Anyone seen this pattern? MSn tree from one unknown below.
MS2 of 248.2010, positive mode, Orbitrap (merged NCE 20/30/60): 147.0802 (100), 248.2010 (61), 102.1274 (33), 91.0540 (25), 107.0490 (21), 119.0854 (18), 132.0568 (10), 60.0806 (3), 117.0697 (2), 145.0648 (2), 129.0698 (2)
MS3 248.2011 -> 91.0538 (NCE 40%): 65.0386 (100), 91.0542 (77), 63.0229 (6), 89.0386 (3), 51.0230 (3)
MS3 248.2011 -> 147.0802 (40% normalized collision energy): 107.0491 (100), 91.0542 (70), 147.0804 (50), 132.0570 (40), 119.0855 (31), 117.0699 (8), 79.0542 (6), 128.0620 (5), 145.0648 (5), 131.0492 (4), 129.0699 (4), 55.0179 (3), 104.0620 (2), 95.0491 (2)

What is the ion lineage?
C16H26NO+ -(C9H19NO)-> C7H7+
C16H26NO+ -(C6H15N)-> C10H11O+
1. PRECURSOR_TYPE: [M+H]+
2. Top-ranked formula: C16H25NO
3. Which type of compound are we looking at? Tetralins
4. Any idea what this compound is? 8-OH-Dpat
5. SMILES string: CCCN(CCC)C1CCc2cccc(O)c2C1
